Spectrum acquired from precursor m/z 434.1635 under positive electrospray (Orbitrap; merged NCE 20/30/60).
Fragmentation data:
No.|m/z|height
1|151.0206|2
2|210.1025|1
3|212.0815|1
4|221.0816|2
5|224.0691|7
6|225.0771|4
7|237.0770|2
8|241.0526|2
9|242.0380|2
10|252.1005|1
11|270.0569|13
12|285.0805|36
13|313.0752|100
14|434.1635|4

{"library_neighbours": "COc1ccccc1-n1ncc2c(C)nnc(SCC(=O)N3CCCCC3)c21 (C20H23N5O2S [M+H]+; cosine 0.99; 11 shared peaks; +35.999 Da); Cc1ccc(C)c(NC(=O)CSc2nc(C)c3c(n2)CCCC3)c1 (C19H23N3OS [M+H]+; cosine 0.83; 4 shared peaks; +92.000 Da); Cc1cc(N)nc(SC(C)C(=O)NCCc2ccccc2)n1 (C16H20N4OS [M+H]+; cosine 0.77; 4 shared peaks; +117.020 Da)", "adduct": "[M+H]+", "formula": "C23H23N5O2S", "fragments": "313.0752 C15H13N4O2S+, 285.0805 C14H13N4OS+, 225.0771 C12H9N4O+", "groups": "amide; methoxy; thioether; benzene ring; pyrazole", "smiles": "COc1ccccc1-n1ncc2c(C)nnc(SCC(=O)Nc3cccc(C)c3C)c21"}
